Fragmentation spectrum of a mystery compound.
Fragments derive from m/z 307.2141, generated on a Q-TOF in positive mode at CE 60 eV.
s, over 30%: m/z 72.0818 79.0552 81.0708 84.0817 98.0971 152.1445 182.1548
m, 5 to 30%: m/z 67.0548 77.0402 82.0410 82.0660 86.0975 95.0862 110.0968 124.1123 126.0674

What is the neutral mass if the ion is [M+H]+? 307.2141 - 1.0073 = 306.2068 Da.
A 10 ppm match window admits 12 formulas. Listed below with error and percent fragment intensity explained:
C13H27FN4O3 +0.3 ppm, 100%
C14H31N2O3P -1.3 ppm, 90%
C16H26N4O2 +4.1 ppm, 100%
C11H24F2N8 -7.8 ppm, 95%
Coverage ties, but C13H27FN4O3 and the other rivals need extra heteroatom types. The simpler C16H26N4O2 is right (+4.1 ppm; RDBE 6).
Annotated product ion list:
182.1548 C11H20NO+, loss of C5H7N3O
152.1445 C10H18N+, loss of C6H9N3O2
126.0674 C5H8N3O+, loss of C11H19NO
124.1123 C8H14N+, loss of C8H13N3O2
98.0971 C6H12N+, loss of C10H15N3O2
84.0817 C5H10N+, loss of C11H17N3O2
81.0708 C6H9+, loss of C10H18N4O2
79.0552 C6H7+, loss of C10H20N4O2
72.0818 C4H10N+, loss of C12H17N3O2
It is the C16H26N4O2 compound drawn as CC1(C)CN(Cc2nnc3n2CCOC3)CC2(CCCC2)O1.
